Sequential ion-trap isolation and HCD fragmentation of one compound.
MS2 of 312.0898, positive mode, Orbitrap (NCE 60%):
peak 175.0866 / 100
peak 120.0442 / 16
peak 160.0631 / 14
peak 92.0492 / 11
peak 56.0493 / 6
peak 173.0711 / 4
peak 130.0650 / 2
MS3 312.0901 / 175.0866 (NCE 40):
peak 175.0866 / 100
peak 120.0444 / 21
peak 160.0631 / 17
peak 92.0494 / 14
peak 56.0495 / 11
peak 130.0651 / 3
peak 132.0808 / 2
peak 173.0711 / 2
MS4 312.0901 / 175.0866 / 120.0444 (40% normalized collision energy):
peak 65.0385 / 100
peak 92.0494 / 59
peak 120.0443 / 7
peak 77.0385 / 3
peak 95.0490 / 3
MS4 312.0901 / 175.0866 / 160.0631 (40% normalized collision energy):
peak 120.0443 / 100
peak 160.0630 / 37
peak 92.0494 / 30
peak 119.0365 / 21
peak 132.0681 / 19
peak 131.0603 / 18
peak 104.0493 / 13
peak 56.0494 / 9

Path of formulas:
C17H15ClN3O+, minus C7H4ClN gives C10H11N2O+, minus C3H5N gives C7H6NO+
C17H15ClN3O+, minus C7H4ClN gives C10H11N2O+, minus CH3 gives C9H8N2O+
What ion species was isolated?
[M+H]+
Molecular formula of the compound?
C17H14ClN3O
Please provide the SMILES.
CCc1nc2ccccc2c(=O)n1N=Cc1ccc(Cl)cc1
